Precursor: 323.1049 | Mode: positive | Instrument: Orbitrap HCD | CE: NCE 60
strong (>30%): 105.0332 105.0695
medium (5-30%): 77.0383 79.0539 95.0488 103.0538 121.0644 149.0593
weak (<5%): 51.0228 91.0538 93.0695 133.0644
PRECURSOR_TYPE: [M+H]+. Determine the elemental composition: C15H18N2O4S. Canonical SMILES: CC(C)c1cc(NS(=O)(=O)c2cccc3c2OCCC3)no1.
